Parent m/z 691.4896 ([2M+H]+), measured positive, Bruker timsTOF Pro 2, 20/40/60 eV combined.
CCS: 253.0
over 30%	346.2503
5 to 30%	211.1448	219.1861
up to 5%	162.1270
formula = C20H31N3O2
fragments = 346.2503 C20H32N3O2+; 219.1861 C14H23N2+; 211.1448 C11H19N2O2+
groups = amide, methoxy, secondary amine, tertiary amine, benzene ring, pyrrolidine
smiles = COC1CNC(C(=O)N2CCCN(CCCc3ccccc3)CC2)C1
